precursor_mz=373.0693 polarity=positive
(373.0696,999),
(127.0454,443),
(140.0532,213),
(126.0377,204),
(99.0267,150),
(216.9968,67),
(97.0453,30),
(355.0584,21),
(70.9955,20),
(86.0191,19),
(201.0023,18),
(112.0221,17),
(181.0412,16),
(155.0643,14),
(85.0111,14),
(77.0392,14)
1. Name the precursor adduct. [M+H]+
2. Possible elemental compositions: C17H21ClO3S2 (-0.1 ppm), C15H17FN2O4S2 (+1.7 ppm), C20H15Cl2FN2 (+6.4 ppm), C23H8N4O2 (-7.3 ppm); 180 CHNOPSFCl formulas within 10 ppm
3. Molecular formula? C15H17FN2O4S2
4. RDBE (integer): 8
5. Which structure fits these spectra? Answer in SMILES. c1(S(=O)(=O)NCCc2sc(C)nc2C)cc(C)cc(C(=O)O)c1F
6. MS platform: Bruker timsTOF Pro 2
7. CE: 20/40/60 eV combined
8. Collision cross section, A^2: 177.1
